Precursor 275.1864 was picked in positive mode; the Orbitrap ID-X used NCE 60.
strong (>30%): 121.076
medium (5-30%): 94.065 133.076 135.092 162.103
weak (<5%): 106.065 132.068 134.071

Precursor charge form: [M+H]+. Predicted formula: C15H22N4O. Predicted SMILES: Nc1ccnc2c1CN(CC(=O)NCC1CCC1)CC2.
